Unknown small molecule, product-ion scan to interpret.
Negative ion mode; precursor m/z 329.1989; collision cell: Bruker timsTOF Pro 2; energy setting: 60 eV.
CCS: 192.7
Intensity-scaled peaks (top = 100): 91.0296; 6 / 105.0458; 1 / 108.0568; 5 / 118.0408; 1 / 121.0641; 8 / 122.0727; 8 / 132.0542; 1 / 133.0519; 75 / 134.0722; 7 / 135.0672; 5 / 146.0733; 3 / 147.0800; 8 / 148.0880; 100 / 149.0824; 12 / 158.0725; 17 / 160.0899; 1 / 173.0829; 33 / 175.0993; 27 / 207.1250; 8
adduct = [M-H]-
formula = C18H26N4O2
rdbe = 8
groups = amide, methoxy, pyrrolidine
smiles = COC1CC(c2nc(C3CC3)n[nH]2)N(C(=O)C=C2CCCCC2)C1
